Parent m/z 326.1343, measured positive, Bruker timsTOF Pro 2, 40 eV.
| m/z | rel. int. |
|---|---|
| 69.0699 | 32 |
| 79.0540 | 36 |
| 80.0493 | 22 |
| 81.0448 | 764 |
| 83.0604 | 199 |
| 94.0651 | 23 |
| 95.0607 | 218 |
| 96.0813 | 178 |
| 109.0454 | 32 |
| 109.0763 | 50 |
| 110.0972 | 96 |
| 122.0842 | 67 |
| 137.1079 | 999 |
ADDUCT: [M+H]+
CANDIDATE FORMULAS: C15H20FN3O2S (+3.1 ppm), C18H19N3OS (+6.6 ppm), C12H16FN7O3 (-8.7 ppm), C7H19ClF3N7O2 (+9.0 ppm); 47 CHNOPSFCl formulas within 10 ppm
FORMULA: C15H20FN3O2S
PRECURSOR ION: C15H21FN3O2S+
GROUPS: sulfonamide, benzene ring, imidazole, aryl fluoride
SMILES: Cc1cc(F)cc(S(=O)(=O)NCc2nccn2CC(C)C)c1
NAME: 3-fluoro-5-methyl-N-{[1-(2-methylpropyl)-1H-imidazol-2-yl]methyl}benzene-1-sulfonamide
